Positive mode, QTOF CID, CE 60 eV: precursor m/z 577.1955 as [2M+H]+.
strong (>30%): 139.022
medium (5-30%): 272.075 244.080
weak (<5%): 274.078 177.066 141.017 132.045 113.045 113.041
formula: C15H16N2O2S
name: N-[4-(carbamoylmethyl)phenyl]-4,5-dimethylthiophene-2-carboxamide
smiles: c1c(C(=O)Nc2ccc(CC(N)=O)cc2)sc(C)c1C
